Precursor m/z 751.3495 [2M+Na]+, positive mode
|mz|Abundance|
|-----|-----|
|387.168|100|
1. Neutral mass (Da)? 364.1787
2. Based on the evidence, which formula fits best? C22H24N2O3
3. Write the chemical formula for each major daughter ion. 387.168 C22H24N2NaO3+
4. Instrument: Bruker timsTOF Pro 2
5. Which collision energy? 60 eV
6. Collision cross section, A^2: 268.3
